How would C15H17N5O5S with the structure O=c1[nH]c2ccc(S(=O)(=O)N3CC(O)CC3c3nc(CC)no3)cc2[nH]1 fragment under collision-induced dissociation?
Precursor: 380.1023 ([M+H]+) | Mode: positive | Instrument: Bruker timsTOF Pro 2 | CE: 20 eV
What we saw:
197.0021  20 | 282.0549  100 | 284.0526  7 | 380.1028  7
Ion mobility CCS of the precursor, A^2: 187.2
